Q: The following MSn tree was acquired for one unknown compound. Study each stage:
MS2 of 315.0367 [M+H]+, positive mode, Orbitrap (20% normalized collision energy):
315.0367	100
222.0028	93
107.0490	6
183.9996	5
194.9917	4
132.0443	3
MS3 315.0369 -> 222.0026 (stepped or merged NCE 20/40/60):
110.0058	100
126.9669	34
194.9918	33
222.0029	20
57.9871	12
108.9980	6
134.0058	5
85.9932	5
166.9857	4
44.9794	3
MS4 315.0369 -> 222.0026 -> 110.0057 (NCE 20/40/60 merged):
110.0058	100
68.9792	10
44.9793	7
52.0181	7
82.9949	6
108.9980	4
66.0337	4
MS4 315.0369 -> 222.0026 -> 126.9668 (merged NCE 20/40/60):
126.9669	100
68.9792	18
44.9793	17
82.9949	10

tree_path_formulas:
C14H11N4OS2+ -(C6H5O)-> C8H6N4S2+
Formula: C14H10N4OS2
Smiles: c1ccc(OCc2nn3c(-c4cccs4)nnc3s2)cc1
Name: 6-(phenoxymethyl)-3-(thiophen-2-yl)[1,2,4]triazolo[3,4-b][1,3,4]thiadiazole
